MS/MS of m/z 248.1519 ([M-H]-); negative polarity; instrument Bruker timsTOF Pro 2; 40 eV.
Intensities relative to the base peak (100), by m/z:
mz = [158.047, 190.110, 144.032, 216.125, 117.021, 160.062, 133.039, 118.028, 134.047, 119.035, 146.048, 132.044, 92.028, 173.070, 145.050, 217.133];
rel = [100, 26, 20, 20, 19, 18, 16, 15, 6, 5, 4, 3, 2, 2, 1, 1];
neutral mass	249.1590
precursor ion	C12H18N5O-
fragments	216.125 C11H14N5-; 190.110 C9H12N5-; 158.047 C7H4N5-; 144.032 C6H2N5-; 117.021 C5HN4-
neutral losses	CH4O (methanol) to 216.125
diagnostic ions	134.047 = deprotonated adenine
formula	C12H19N5O
rdbe	6
groups	methoxy, imidazole, pyrimidine
smiles	COCCN(CC(C)C)c1ncnc2nc[nH]c12
name	N-(2-methoxyethyl)-N-(2-methylpropyl)-7H-purin-6-amine
